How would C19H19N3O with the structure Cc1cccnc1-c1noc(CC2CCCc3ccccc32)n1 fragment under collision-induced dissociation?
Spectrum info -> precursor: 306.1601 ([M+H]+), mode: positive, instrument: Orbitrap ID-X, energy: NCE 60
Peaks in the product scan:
131.0859 1.00
91.0544 0.44
134.0717 0.19
129.0703 0.09
110.0603 0.07
116.0624 0.06
135.0557 0.04
119.0607 0.03
